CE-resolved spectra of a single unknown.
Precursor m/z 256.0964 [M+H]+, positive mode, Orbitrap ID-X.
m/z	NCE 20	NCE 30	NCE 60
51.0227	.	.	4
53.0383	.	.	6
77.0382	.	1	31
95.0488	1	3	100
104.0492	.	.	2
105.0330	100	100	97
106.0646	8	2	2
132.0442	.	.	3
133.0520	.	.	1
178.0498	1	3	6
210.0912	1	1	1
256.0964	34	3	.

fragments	105.0330 C7H5O+, 77.0382 C6H5+
formula	C15H13NO3
class	Organic oxygen compounds > Organooxygen compounds > Carbonyl compounds
smiles	O=C(c1ccccc1)c1ccc2n1CCC2C(=O)O
name	Ketorolac
